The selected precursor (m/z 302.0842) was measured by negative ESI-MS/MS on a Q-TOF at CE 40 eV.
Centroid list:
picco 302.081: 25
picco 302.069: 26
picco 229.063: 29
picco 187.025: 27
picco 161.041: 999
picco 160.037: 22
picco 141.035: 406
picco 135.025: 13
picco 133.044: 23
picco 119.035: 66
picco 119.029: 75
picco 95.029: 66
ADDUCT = [M-H]-
NEUTRAL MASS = 303.0907
PRECURSOR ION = C16H13FNO4-
FRAGMENTS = 161.041 C10H6FO-; 141.035 C10H5O-; 95.029 C6H4F-
FORMULA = C16H14FNO4
RDBE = 10
GROUPS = carboxylic acid, amide, benzene ring, furan, aryl fluoride
SMILES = O=C(NCC1(C(=O)O)CC1)c1ccc(-c2ccc(F)cc2)o1
NAME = 1-({[5-(4-fluorophenyl)furan-2-yl]formamido}methyl)cyclopropane-1-carboxylic acid
